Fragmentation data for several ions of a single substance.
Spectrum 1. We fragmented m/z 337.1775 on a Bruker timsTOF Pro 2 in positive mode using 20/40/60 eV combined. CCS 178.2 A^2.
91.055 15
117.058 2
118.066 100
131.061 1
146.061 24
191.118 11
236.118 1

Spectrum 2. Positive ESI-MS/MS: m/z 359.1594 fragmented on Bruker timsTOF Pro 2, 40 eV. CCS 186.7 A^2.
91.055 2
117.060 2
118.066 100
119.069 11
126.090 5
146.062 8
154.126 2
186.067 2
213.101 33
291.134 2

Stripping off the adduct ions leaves 336.1702 from 337.1775 as [M+H]+, 336.1702 from 359.1594 as [M+Na]+.
{"formula": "C18H20N6O", "fragments": "from the [M+Na]+ precursor, 146.062 C9H8NO+, 118.066 C8H8N+", "name": "N,N-dimethyl-2-(2-{[(1-phenyl-1H-1,2,3,4-tetrazol-5-yl)methyl]amino}phenyl)acetamide", "smiles": "CN(C)C(=O)Cc1ccccc1NCc1nnnn1-c1ccccc1"}
